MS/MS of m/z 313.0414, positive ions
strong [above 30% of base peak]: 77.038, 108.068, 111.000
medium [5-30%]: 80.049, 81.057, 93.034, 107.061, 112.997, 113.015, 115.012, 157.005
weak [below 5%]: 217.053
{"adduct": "[M+H]+", "candidate_formulas": "C13H13ClN2O3S (+1.9 ppm), C11H9F5N2OS (-4.7 ppm), C11H10ClFN6S (-6.1 ppm), C9H17N2O4PS2 (-8.4 ppm), C13H10ClFN2O4 (+9.0 ppm); 92 CHNOPSFCl formulas within 10 ppm", "formula": "C13H13ClN2O3S", "precursor_ion": "C13H14ClN2O3S+", "fragments": "113.015 C6H6Cl+, 111.000 C6H4Cl+, 108.068 C6H8N2+, 107.061 C6H7N2+, 93.034 C6H5O+, 80.049 C5H6N+, 77.038 C6H5+", "diagnostic_ions": "77.038 = phenyl", "groups": "methoxy; sulfonamide; benzene ring; pyridine; aryl chloride", "smiles": "COc1ccc(Cl)cc1S(=O)(=O)Nc1cc(C)ccn1", "instrument": "Bruker timsTOF Pro 2", "collision_energy": "40 eV", "ccs": "166.9"}
